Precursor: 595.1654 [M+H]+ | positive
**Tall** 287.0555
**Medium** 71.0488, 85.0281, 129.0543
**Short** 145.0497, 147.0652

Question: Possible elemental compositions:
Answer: C27H30O15 (-0.6 ppm), C25H33Cl2F5O6 (+1.2 ppm), C29H24F6N2O5 (-1.4 ppm), C26H34ClF3N2O4S2 (-3.3 ppm); 453 CHNOPSFCl formulas within 5 ppm
Question: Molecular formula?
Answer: C27H30O15
Question: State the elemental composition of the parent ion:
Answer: C27H31O15+
Question: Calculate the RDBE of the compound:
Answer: 13
Question: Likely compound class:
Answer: Phenylpropanoids and polyketides > Flavonoids > Flavonoid glycosides
Question: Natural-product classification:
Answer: Shikimates and Phenylpropanoids; Flavonoids; Flavonols
Question: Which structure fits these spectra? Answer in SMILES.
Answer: c1(-c2ccc(O)cc2)oc2cc(O)cc(O)c2c(=O)c1OC1OC(COC2OC(C)C(O)C(O)C2O)C(O)C(O)C1O
Question: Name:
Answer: Nicotiflorin
Question: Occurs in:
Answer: Ginkgo biloba, Camellia sinensis, Prunus avium and 135 more
Question: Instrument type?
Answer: Orbitrap ID-X
Question: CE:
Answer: 20% (normalized)
